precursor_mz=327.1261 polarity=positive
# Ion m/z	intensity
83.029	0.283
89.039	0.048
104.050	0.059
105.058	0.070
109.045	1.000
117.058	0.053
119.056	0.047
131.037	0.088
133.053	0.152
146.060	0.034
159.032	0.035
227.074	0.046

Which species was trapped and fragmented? [M+H]+. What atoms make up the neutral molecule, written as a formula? C17H15FN4O2. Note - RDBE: 12. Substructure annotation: amide; methoxy; benzene ring; aryl fluoride. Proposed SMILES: COc1ccc(-n2cc(C(=O)NCc3ccccc3F)nn2)cc1. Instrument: Bruker timsTOF Pro 2. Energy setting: 60 eV. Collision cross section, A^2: 181.9.
